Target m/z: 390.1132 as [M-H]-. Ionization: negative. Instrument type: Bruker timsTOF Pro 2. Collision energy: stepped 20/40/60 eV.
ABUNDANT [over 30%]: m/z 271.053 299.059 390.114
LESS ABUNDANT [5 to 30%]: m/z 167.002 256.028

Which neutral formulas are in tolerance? C18H21N3O5S (+0.7 ppm), C21H18ClN5O (+1.2 ppm), C16H18FN7O2S (-5.6 ppm), C14H23ClN5O4P (+7.3 ppm); 136 CHNOPSFCl formulas within 10 ppm
Chemical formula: C21H18ClN5O
Identify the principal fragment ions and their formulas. 256.028 C13H7ClN3O-, 167.002 C7H4ClN2O-
Write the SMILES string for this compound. Cn1nnc2cc(C(=O)Nc3ccc(NCc4ccccc4)c(Cl)c3)ccc21
